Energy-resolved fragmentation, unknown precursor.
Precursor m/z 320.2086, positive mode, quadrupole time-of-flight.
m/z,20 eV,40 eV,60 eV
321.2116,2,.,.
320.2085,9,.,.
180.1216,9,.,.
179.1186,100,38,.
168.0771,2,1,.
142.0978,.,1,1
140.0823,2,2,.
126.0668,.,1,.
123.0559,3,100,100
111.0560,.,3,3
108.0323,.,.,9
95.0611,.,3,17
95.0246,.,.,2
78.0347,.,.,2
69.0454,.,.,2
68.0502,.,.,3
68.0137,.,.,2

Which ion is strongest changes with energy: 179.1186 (C10H15N2O+) at the low end, 123.0559 (C6H7N2O+) at the high end.
Question: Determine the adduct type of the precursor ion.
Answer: [M+H]+
Question: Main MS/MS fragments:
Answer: 179.1186 C10H15N2O+; 123.0559 C6H7N2O+; 95.0611 C5H7N2+
Question: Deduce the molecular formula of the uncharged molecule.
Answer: C16H25N5O2
Question: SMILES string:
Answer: CCc1c(C(=O)N2CCN3C(=O)NCC3C2)cnn1CC(C)C
